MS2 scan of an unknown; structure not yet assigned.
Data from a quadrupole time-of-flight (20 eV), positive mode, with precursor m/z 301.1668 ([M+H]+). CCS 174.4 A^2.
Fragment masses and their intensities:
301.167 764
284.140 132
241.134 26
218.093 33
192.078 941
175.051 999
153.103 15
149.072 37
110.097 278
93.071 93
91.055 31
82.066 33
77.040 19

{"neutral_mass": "300.1586", "precursor_ion": "C16H21N4O2+", "fragments": "284.140 C16H18N3O2+; 218.093 C11H12N3O2+; 192.078 C9H10N3O2+; 175.051 C9H7N2O2+; 149.072 C8H9N2O+; 110.097 C7H12N+; 93.071 C7H9+; 82.066 C5H8N+", "neutral_losses": "H3N (ammonia) to 284.140", "formula": "C16H20N4O2", "rdbe": "9", "smiles": "Cn1cc(-c2ccoc2C(=O)NC2CC(N)C23CCC3)cn1"}
